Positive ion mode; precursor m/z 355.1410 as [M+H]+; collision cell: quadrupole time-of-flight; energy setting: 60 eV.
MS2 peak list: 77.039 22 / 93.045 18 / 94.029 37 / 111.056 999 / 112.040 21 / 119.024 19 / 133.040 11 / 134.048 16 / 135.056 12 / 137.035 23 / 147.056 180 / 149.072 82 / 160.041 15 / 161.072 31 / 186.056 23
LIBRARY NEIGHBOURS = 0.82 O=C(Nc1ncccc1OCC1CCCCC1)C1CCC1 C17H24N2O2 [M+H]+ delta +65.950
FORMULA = C18H18N4O4
FRAGMENTS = 161.072 C9H9N2O+, 149.072 C8H9N2O+, 147.056 C8H7N2O+, 111.056 C5H7N2O+, 94.029 C5H4NO+
SMILES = COc1ccc(-c2noc(CCCC(=O)Nc3ccncc3O)n2)cc1
